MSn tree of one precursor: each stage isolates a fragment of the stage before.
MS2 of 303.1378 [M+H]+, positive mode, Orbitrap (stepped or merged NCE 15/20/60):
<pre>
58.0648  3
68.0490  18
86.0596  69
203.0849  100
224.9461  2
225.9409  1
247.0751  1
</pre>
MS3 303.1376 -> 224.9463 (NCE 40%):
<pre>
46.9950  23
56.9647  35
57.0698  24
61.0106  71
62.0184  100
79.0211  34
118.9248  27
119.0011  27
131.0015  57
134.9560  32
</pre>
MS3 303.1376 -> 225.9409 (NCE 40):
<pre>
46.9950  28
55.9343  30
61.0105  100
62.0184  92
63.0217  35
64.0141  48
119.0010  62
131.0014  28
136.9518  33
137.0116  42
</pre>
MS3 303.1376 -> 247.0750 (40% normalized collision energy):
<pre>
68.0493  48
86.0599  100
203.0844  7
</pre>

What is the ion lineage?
C13H23N2O4S+ -(C4H8)-> C9H15N2O4S+
Question: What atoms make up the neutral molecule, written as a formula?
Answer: C13H22N2O4S
Question: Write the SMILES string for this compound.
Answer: CC(C)(C)OC(=O)N1CC(O)CC1C(=O)N1CCSC1
